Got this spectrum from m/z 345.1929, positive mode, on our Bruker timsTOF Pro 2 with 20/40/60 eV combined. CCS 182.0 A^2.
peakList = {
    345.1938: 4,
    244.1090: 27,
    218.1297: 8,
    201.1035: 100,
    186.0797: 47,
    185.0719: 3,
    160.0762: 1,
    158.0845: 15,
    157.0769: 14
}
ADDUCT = [M+H]+
FORMULA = C18H24N4O3
FRAGMENTS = 244.1090 C13H14N3O2+, 201.1035 C12H13N2O+, 186.0797 C11H10N2O+
GROUPS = methoxy, urea, benzene ring, imidazole
SMILES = COc1cccc(C(NC(=O)NCC2CCCO2)c2nccn2C)c1
NAME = 1-[(3-methoxyphenyl)(1-methyl-1H-imidazol-2-yl)methyl]-3-[(oxolan-2-yl)methyl]urea
